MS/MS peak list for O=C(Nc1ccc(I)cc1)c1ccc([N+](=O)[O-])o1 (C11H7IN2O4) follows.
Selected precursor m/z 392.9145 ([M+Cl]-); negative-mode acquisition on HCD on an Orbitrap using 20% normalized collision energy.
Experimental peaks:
mass/charge,norm. int.
112.0035,27
356.9359,100
